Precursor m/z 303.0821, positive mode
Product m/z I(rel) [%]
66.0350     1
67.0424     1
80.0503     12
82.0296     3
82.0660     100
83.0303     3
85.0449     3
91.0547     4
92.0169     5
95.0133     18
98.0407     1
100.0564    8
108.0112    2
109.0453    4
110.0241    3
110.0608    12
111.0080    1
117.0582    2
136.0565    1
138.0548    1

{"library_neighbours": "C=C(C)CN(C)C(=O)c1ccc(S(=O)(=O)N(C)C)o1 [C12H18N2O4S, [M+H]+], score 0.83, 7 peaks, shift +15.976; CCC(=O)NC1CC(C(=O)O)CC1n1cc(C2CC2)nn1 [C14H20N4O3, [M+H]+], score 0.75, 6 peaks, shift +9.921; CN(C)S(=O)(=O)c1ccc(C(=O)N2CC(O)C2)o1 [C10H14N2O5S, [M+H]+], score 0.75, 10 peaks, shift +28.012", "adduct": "[M+H]+", "candidate_formulas": "C9H16F2N2O5S (+0.1 ppm), C11H20ClFO4S (-2.2 ppm), C12H15FN2O4S (+3.9 ppm); 60 CHNOPSFCl formulas within 10 ppm", "formula": "C12H15FN2O4S", "fragments": "100.0564 C5H7FN+; 95.0133 C5H3O2+; 82.0660 C5H8N+", "smiles": "CN(C)S(=O)(=O)c1ccc(C(=O)N2CCC=C(F)C2)o1", "instrument": "Bruker timsTOF Pro 2", "collision_energy": "60 eV"}
